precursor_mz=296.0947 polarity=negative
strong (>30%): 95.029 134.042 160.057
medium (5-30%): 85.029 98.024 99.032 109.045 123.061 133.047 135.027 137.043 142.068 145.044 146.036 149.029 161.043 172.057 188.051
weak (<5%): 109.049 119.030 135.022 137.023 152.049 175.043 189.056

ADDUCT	[M-H]-
NEUTRAL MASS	297.1013
FORMULA	C14H16FNO5
RDBE	7
SMILES	O=C(O)CN(Cc1ccc(F)cc1)C(=O)C1COCCO1
INSTRUMENT	Bruker timsTOF Pro 2
COLLISION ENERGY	60 eV
CCS	182.4
